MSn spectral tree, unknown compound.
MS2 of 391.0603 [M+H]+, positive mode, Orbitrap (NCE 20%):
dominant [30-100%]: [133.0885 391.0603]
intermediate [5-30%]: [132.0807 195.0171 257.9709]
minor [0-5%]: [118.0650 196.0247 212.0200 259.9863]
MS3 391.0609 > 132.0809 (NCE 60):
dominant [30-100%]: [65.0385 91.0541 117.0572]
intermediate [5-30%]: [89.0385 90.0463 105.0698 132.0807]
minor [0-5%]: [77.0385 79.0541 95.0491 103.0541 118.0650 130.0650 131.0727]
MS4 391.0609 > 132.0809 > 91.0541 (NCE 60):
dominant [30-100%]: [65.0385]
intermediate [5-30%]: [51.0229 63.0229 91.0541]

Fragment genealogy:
C18H19N2O2S3+ -(C9H9NO2S3)-> C9H10N+ -(C2H3N)-> C7H7+
Which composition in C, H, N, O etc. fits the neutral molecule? C18H18N2O2S3. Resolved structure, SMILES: Cc1csc(-c2cc(S(=O)(=O)N3c4ccccc4CC3C)c(C)s2)n1.
